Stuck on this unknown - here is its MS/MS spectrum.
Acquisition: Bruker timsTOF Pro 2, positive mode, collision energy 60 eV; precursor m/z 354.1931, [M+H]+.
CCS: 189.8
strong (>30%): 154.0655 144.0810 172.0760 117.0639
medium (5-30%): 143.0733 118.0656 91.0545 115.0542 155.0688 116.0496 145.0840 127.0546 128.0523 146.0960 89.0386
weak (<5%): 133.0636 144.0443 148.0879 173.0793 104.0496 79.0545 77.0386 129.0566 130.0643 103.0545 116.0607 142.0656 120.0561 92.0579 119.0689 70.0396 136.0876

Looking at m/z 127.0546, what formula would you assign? C10H7+. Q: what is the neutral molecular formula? C19H23N5O2. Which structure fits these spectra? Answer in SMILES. CCn1c(C(=O)NCC2CC(c3nnc[nH]3)CC2O)cc2ccccc21.
